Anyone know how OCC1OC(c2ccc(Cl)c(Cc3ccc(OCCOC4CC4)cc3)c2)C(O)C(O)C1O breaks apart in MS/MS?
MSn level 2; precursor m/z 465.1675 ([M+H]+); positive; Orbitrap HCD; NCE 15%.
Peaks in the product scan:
HIGH [above 30% of base peak]: 151.0752 [C9H11O2+] / 167.0260 [C9H8ClO+] / 133.0646 [C9H9O+] / 191.0257 [C11H8ClO+] / 69.0333 [C4H5O+] / 107.0491 [C7H7O+] / 143.0707
